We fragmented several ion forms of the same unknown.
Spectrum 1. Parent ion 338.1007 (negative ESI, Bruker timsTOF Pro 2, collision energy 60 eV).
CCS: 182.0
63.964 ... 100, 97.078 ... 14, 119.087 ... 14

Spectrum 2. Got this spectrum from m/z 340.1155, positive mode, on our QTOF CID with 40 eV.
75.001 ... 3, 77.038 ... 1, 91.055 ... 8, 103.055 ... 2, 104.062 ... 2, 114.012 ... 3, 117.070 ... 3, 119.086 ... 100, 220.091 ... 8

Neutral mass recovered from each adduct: 339.1080 from 338.1007 as [M-H]-; 339.1082 from 340.1155 as [M+H]+.
Formula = C15H21N3O2S2
Fragments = from the [M-H]- precursor, 119.087 C9H11-, 63.964 O2S-
Smiles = Cc1cccc(C)c1CS(=O)(=O)c1nnc(NCC(C)C)s1
